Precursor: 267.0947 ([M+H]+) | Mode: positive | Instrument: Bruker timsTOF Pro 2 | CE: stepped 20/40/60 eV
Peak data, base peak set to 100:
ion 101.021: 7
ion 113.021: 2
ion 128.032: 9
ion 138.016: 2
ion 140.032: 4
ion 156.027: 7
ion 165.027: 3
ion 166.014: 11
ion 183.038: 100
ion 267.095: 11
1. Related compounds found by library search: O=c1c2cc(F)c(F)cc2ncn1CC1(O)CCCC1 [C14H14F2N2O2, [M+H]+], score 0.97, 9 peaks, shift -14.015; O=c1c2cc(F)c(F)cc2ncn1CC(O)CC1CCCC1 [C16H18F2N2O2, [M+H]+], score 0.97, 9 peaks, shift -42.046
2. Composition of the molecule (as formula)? C13H12F2N2O2
3. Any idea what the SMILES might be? O=c1c2cc(F)c(F)cc2ncn1CC1(O)CCC1
